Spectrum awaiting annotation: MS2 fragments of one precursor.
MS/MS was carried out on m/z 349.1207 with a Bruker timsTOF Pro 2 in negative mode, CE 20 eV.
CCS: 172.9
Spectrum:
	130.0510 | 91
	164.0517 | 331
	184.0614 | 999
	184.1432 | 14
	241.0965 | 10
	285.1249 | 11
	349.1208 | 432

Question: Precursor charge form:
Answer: [M-H]-
Question: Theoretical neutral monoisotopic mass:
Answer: 350.1278
Question: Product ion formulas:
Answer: 184.0614 C8H10NO4-, 164.0517 C9H7FNO-, 130.0510 C5H8NO3-
Question: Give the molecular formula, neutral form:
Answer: C17H19FN2O5
Question: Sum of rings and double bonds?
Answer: 9
Question: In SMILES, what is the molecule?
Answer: O=C(O)C1CN(C(=O)CCN2C(=O)CCc3cc(F)ccc32)CCO1
